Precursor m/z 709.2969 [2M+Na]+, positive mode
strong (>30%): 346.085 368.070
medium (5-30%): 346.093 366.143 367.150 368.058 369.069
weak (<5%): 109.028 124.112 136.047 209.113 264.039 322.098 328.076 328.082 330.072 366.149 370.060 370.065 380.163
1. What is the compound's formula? C18H21N3O4
2. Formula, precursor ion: C36H42N6NaO8+
3. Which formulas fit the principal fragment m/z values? 366.143 C18H21N3NaO4+
4. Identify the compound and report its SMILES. Cn1nc(C(=O)N(Cc2cc(OC)ccc2OC)C2CC2)ccc1=O
5. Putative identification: N-cyclopropyl-N-[(2,5-dimethoxyphenyl)methyl]-1-methyl-6-oxo-1,6-dihydropyridazine-3-carboxamide
6. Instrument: Bruker timsTOF Pro 2
7. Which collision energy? 60 eV
8. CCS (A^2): 253.1
